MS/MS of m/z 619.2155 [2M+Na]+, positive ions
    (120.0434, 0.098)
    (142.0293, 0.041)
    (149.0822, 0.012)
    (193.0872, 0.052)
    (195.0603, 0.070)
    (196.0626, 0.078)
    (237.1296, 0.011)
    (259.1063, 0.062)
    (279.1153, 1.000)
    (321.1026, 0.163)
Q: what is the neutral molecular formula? C14H16F2N2O3
Identify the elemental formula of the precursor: C28H32F4N4NaO6+
Which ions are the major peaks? 120.0434 C7H6NO+
What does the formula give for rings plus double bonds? 7
SMILES: O=C(c1ccnc(OCC(F)F)c1)N1CC(O)(C2CC2)C1
Can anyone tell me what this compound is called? 3-cyclopropyl-1-[2-(2,2-difluoroethoxy)pyridine-4-carbonyl]azetidin-3-ol
Instrument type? Bruker timsTOF Pro 2
Which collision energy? 60 eV
Collision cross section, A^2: 249.2
